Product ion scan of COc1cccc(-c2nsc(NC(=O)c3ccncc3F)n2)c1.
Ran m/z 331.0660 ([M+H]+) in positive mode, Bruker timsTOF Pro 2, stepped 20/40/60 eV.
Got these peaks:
(96.0256,9); (97.0331,31); (98.0408,37); (111.0359,3); (123.0360,12); (124.0203,15); (125.0273,8); (127.9972,3); (133.0528,14); (155.0081,9); (166.0375,19); (171.0029,4); (198.0139,56); (234.0339,9); (311.0598,12); (331.0663,100)
